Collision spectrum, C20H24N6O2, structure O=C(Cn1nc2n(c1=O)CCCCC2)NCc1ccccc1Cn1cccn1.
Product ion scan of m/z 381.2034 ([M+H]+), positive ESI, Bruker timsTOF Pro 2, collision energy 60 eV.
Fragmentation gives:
mass	rel_int %
77.0388	11
91.0544	12
93.0702	16
96.0811	65
120.0813	9
132.0813	7
166.0985	100
171.0925	8
Ion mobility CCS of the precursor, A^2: 187.1
